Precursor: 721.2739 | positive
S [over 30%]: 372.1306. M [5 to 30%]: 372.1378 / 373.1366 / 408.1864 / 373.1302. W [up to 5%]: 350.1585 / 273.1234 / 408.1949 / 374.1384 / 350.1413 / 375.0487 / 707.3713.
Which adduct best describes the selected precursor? [2M+Na]+. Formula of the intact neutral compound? C20H19N3O3. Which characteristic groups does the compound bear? amide, benzene ring. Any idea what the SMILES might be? Cc1ncoc1C(=O)N(Cc1ccccc1)Cc1cccc(C(N)=O)c1. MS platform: Bruker timsTOF Pro 2. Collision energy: 20 eV. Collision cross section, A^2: 257.3.
